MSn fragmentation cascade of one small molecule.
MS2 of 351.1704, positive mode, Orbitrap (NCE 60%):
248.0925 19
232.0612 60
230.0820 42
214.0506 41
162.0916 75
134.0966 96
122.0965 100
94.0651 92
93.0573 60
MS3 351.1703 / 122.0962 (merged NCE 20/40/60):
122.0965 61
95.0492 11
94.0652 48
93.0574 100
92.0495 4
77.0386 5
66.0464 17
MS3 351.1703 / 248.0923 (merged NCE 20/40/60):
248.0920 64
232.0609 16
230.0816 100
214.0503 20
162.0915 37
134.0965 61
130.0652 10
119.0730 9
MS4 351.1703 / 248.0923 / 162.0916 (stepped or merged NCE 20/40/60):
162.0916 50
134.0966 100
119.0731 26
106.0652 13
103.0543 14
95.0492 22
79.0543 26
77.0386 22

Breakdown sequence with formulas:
C21H23N2O3+, minus C13H11NO3 gives C8H12N+
- Which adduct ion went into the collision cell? [M+H]+
- Suggest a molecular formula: C21H22N2O3
- Structure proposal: CCc1cccc2c1c(O)c(C(=O)N(CC)c1ccccc1)c(=O)n2C
- Name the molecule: Paquinimod
